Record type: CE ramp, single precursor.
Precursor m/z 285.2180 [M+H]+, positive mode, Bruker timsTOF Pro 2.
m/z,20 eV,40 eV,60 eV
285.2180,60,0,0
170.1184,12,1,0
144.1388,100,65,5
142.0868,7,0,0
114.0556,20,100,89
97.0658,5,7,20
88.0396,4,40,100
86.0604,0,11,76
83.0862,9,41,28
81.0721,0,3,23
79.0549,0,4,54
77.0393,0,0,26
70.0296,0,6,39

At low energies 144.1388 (C8H18NO+) dominates the spectrum; 88.0396 (C3H6NO2+) does so at high energies.
formula: C15H28N2O3
smiles: CC(C)CC1COCCN1C(=O)NCCC1CCCO1
